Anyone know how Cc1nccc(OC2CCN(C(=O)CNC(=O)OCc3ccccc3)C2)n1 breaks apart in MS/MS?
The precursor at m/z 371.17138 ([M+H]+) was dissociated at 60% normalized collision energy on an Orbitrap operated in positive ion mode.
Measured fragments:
111.05499 12 C5H7N2O+
91.05391 100 C7H7+
70.06485 27 C4H8N+
70.02846 4 C3H4NO+
